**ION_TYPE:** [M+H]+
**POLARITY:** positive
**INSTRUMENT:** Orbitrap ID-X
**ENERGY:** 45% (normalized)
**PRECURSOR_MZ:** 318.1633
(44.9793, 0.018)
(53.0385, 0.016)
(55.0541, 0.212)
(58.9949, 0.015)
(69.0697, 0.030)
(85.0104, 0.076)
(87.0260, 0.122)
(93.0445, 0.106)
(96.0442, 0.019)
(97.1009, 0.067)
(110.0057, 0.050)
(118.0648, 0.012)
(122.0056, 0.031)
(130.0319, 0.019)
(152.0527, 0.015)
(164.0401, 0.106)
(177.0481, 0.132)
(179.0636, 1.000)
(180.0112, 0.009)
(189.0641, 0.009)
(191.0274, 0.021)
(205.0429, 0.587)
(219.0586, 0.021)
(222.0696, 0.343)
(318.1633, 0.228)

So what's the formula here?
C17H23N3OS
What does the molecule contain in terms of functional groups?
amide; thiazole
Tentative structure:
CCc1nc(-n2cccc2)sc1C(=O)NC1CCC(C)CC1
Compound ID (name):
4-ETHYL-N-(4-METHYLCYCLOHEXYL)-2-(1H-PYRROL-1-YL)-1,3-THIAZOLE-5-CARBOXAMIDE
